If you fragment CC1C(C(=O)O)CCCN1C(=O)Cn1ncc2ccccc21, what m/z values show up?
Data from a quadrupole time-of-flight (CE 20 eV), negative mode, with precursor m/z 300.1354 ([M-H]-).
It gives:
Minor (<5%)	157.041 / 256.111
Major (>30%)	131.061 / 142.088 / 256.145 / 300.135
CCS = 181.3
